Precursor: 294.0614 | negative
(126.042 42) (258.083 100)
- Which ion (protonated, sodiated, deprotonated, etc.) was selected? [M+Cl]-
- Anyone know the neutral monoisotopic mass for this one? 259.0917
- Anyone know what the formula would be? C8H13N5O5
- Does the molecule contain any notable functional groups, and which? alcohol
- Annotated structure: Nc1nc(N)n(C2OC(CO)C(O)C2O)c(=O)n1
- Compound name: 6-Amino-5-azacytidine
- Which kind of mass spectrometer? Orbitrap ID-X
- CE: 20% (normalized)
